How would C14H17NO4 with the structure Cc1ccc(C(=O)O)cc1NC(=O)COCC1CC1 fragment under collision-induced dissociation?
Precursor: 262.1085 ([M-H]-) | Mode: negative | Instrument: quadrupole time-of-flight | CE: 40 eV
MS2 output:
106.066	100 <C7H8N->
128.071	46 <C6H10NO2->
116.050	13 <C8H6N->
107.050	3 <C7H7O->
146.059	3
132.045	3 <C8H6NO->
145.053	3 <C9H7NO->
164.072	2 <C9H10NO2->
CCS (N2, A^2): 167.8
